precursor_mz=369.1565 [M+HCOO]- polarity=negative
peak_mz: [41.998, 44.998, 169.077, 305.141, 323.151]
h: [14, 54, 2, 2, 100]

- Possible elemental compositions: C10H21F5N4O2 (-0.5 ppm), C15H24ClF3N2 (+0.9 ppm), C18H20N4O2 (-1.0 ppm); 18 CHNOPSFCl formulas within 5 ppm
- Give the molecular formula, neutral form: C18H20N4O2
- Molecular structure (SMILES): Cc1ccc(-c2ccc(C(=O)NC3CCC(C(N)=O)C3)cc2)nn1
- Proper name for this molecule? rac-N-[(1R,3S)-3-carbamoylcyclopentyl]-4-(6-methylpyridazin-3-yl)benzamide
- Instrument: Orbitrap ID-X
- Collision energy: stepped or merged NCE 15/20/60
